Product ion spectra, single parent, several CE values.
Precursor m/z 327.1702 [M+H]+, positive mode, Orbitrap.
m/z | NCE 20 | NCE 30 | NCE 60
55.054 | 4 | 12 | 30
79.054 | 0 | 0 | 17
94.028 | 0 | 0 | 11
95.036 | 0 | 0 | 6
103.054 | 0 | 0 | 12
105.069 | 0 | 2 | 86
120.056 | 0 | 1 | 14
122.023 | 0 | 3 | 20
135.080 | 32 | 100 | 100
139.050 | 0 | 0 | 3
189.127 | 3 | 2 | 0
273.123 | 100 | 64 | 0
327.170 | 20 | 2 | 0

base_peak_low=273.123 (C15H17N2O3+); base_peak_high=135.080 (C9H11O+)
Fragment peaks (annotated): 273.123 C15H17N2O3+, 135.080 C9H11O+, 122.023 C6H4NO2+, 120.056 C8H8O+, 105.069 C8H9+, 103.054 C8H7+, 94.028 C5H4NO+, 79.054 C6H7+
Assigned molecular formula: C19H22N2O3
What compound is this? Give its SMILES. COc1ccccc1CCNC(=O)c1ccnc(OCC2CC2)c1
